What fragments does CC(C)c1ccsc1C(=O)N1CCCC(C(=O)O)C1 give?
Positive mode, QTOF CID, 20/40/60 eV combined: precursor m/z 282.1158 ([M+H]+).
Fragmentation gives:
91.055 16
97.011 8
120.058 4
125.006 3
125.043 8 C7H9S+
135.027 22 C8H7S+
153.038 100 C8H9OS+
282.117 8 C14H20NO3S+
Collision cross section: 161.1
